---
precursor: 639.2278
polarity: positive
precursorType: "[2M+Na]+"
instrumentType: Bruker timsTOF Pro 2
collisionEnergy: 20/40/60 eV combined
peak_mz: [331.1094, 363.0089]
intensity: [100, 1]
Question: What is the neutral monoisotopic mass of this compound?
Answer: 308.1195
Question: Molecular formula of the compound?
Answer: C15H20N2O3S
